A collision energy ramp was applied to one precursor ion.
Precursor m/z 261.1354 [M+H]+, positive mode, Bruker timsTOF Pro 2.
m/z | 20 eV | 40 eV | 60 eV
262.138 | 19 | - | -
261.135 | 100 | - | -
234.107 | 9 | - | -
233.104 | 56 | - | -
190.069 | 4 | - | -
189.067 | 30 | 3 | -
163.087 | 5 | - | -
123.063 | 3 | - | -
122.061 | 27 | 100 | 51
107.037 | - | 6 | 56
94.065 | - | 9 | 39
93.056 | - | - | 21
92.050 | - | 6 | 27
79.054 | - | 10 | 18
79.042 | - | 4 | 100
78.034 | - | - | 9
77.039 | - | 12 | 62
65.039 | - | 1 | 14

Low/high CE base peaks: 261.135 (C13H17N4O2+) / 79.042 (C5H5N+).
Which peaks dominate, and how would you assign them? 233.104 C11H13N4O2+, 122.061 C7H8NO+, 94.065 C6H8N+, 93.056 C6H7N+, 92.050 C6H6N+, 79.042 C5H5N+, 77.039 C6H5+. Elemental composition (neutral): C13H16N4O2. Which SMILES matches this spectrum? CCOc1cc(NCc2cccc(OC)n2)ncn1.
